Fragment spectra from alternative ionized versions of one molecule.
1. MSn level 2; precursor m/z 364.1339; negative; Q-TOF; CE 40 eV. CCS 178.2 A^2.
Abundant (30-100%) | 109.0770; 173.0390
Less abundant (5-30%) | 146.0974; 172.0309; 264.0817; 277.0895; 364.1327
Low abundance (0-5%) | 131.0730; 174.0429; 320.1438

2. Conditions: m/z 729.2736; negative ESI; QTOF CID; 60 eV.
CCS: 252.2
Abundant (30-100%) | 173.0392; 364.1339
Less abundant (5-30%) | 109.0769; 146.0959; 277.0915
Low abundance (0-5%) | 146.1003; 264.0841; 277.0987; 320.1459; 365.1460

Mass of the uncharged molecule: 365.1412 from 364.1339 as [M-H]-; 365.1404 from 729.2736 as [2M-H]-.
{"formula": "C17H23N3O4S", "fragments": "from the [2M-H]- precursor, 364.1339 C17H22N3O4S-, 173.0392 C6H9N2O2S-, 146.0959 C10H12N-, 109.0769 C6H9N2-", "smiles": "CCC(Cc1ccc(NS(=O)(=O)c2c(C)nn(C)c2C)cc1)C(=O)O"}
